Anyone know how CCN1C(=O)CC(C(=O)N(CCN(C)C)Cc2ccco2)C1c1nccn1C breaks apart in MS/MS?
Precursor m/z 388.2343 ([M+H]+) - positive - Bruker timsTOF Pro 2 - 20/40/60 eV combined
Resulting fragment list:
81.0342   100 [C5H5O+]; 83.0611   4 [C4H7N2+]; 110.0608   2 [C6H8NO+]; 121.0765   2 [C7H9N2+]; 138.0555   8 [C7H8NO2+]; 138.1033   6 [C7H12N3+]; 163.0872   2 [C9H11N2O+]; 169.1339   7 [C9H17N2O+]; 181.0977   3 [C9H13N2O2+]; 192.1136   8 [C10H14N3O+]; 220.1087   18 [C11H14N3O2+]; 261.1238   64 [C14H17N2O3+]; 306.1890   3; 343.1775   33 [C18H23N4O3+]; 388.2351   86 [C20H30N5O3+]
